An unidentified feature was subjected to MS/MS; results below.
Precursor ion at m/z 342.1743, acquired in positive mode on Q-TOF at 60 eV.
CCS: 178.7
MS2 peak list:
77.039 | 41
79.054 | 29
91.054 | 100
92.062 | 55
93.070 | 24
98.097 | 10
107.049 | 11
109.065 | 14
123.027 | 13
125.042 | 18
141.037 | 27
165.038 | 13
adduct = [M+H]+
formula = C17H27NO4S
smiles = CCCOc1cc(C)c(C)cc1S(=O)(=O)N1CC(C)OC(C)C1
